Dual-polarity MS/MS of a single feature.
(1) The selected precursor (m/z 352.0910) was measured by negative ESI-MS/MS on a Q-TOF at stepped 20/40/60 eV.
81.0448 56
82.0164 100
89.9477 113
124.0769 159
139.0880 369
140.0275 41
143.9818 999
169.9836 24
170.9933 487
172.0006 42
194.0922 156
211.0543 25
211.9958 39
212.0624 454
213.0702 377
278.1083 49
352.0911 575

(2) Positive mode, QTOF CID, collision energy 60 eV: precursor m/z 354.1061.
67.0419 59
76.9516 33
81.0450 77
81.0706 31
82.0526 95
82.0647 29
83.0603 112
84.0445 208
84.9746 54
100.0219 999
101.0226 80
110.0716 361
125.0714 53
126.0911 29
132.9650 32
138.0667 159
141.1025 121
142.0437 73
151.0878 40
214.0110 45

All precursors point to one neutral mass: 353.0983 from 352.0910 as [M-H]-; 353.0988 from 354.1061 as [M+H]+.
FORMULA	C14H19N5O2S2
FRAGMENTS	from the [M-H]- precursor, 213.0702 C9H13N2O2S-; 143.9818 C4H4N2S2-; 139.0880 C7H11N2O-; 124.0769 C7H10NO-; 81.0448 C4H5N2-
SMILES	n1nc(NC2CC2)sc1SCC(=O)Nc1cc(C(C)(C)C)no1
